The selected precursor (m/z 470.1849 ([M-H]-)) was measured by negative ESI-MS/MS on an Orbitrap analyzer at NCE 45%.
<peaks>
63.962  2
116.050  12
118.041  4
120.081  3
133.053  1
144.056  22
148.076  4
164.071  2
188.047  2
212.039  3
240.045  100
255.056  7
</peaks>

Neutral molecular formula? C23H29N5O4S. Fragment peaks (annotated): 255.056 C9H11N4O3S-, 240.045 C9H10N3O3S-, 148.076 C9H10NO-, 118.041 C6H4N3-, 116.050 C8H6N-. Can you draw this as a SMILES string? CCc1ccccc1NC(=O)C1CCCCN1S(=O)(=O)c1ccc2c(c1)nnn2CCOC.
